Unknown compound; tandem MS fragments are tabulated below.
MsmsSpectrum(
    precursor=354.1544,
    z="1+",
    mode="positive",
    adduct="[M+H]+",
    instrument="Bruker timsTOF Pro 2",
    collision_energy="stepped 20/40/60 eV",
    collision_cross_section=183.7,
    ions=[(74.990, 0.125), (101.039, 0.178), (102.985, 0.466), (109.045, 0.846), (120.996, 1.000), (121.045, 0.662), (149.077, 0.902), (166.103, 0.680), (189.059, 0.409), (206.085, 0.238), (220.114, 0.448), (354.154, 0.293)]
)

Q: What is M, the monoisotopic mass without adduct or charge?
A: 353.1461
Q: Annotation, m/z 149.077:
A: C10H10F+
Q: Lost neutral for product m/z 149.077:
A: C8H15NO3S
Q: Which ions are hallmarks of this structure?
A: 109.045 = fluorobenzyl
Q: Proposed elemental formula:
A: C18H24FNO3S
Q: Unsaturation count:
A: 7
Q: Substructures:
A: amide, benzene ring, aryl fluoride
Q: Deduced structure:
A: O=C(CCS(=O)(=O)C1CCCC1)NCC1(c2ccc(F)cc2)CC1
Q: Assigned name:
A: 3-(cyclopentanesulfonyl)-N-{[1-(4-fluorophenyl)cyclopropyl]methyl}propanamide
